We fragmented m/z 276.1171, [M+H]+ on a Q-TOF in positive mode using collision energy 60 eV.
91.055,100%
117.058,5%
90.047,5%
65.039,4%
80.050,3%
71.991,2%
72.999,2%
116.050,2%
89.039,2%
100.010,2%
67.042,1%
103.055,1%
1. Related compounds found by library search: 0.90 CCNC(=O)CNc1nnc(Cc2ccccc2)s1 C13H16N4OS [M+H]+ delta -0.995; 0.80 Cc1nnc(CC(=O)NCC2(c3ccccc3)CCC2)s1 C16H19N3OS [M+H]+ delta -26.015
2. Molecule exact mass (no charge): 275.1092
3. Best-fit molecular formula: C14H17N3OS
4. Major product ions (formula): 91.055 C7H7+; 90.047 C7H6+; 65.039 C5H5+
5. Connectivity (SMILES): c1ccccc1Cc1nnc(NCC(O)C2CC2)s1
6. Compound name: 2-[(5-benzyl-1,3,4-thiadiazol-2-yl)amino]-1-cyclopropylethan-1-ol
